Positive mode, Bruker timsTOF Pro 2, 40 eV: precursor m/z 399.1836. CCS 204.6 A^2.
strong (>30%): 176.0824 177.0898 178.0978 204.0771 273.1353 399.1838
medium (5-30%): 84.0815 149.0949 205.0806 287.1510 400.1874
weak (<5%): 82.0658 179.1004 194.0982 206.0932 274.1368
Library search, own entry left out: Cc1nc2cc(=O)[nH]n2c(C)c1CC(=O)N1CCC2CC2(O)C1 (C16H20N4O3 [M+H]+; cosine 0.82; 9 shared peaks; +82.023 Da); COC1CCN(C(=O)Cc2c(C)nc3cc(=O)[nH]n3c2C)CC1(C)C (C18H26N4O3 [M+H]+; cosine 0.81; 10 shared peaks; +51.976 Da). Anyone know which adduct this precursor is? [M+H]+. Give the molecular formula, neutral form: C21H23FN4O3. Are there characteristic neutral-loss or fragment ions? 84.0815 = tetrahydropyridinium (piperidine type). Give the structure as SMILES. Cc1nc2cc(=O)[nH]n2c(C)c1CC(=O)N1CCC(Oc2ccc(F)cc2)CC1. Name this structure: 6-{2-[4-(4-fluorophenoxy)piperidin-1-yl]-2-oxoethyl}-5,7-dimethyl-1H,2H-pyrazolo[1,5-a]pyrimidin-2-one.
